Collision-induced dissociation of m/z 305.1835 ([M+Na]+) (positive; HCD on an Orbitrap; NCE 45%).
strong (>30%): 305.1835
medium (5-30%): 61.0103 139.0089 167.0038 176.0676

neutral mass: 282.1943
candidate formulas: C15H26N2O3 (-0.2 ppm), C8H26N8OS (-2.7 ppm), C9H27N6O2P (+3.4 ppm), C12H27FN2O4 (-4.3 ppm); 6 CHNOPSFCl formulas within 5 ppm
formula: C15H26N2O3
groups: amide, lactam, alcohol, piperidine
smiles: OCCC1CCCCN1C(=O)CN1CCCCCC1=O
